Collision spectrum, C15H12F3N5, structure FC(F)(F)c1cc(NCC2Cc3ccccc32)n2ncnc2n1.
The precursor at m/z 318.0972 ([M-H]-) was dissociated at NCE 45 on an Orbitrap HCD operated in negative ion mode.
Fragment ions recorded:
Strong, 30-100%	66.009 / 202.034 [C6H3F3N5-] / 231.067 [C14H7N4-]
Medium, 5-30%	83.036 / 92.995 / 132.031 [C5H2N5-] / 160.012 / 174.015 / 187.023 [C6H2F3N4-] / 248.093 [C14H10N5-] / 291.086 [C14H10F3N4-] / 318.097 [C15H11F3N5-]
